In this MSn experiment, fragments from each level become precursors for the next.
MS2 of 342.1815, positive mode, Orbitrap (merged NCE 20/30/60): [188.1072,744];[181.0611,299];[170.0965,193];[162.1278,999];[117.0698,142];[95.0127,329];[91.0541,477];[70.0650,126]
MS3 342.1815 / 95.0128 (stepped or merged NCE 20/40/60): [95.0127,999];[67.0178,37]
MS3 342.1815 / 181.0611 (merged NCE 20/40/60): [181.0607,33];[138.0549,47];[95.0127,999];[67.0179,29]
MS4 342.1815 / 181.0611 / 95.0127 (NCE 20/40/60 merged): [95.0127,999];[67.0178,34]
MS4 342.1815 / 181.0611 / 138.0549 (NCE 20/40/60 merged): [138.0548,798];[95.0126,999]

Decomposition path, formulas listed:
C19H24N3O3+, minus C14H21N3O gives C5H3O2+
C19H24N3O3+, minus C11H15N gives C8H9N2O3+, minus C3H6N2O gives C5H3O2+
C19H24N3O3+, minus C11H15N gives C8H9N2O3+, minus CHNO gives C7H8NO2+
Question: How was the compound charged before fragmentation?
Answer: [M+H]+
Question: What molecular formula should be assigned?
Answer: C19H23N3O3
Question: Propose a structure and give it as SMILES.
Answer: O=C(NCCNC(=O)N1CCCC1Cc1ccccc1)c1ccco1
